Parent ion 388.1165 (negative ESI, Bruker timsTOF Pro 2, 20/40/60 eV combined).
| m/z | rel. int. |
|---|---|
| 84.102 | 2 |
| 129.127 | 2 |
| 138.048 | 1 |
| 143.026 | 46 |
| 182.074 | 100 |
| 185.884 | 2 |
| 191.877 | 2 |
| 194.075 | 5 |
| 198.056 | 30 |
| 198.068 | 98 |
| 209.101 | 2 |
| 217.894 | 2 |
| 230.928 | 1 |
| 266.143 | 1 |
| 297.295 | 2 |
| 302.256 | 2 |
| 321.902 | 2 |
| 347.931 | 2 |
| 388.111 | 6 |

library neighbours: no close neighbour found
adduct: [M-H]-
candidate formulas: C19H15N7O3 (+0.4 ppm), C16H21F6NOS (-2.6 ppm), C24H23NS2 (-8.8 ppm); 128 CHNOPSFCl formulas within 10 ppm
formula: C19H15N7O3
groups: amide; nitro; benzene ring; imidazole
smiles: Cc1ccc(-c2ncc[nH]2)cc1NC(=O)c1cn(-c2cccc([N+](=O)[O-])c2)nn1
